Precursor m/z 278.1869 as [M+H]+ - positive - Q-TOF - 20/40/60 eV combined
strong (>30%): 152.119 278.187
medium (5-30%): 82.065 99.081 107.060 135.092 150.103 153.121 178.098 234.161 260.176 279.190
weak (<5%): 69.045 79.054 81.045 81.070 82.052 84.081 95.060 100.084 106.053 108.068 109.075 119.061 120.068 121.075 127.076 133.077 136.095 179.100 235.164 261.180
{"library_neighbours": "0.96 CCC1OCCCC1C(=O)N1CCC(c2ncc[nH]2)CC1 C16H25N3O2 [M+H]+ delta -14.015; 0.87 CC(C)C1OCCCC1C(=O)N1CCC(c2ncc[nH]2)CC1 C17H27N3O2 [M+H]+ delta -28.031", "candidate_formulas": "C12H24FN3O3 (-2.0 ppm), C15H23N3O2 (+2.2 ppm), C13H28NO3P (-3.8 ppm), C10H24ClN7 (+5.2 ppm), C8H20FN9O (+7.7 ppm); 7 CHNOPSFCl formulas within 10 ppm", "formula": "C15H23N3O2", "smiles": "CC1OCCCC1C(=O)N1CCC(c2ncc[nH]2)CC1", "name": "4-(1H-imidazol-2-yl)-1-(2-methyloxane-3-carbonyl)piperidine"}
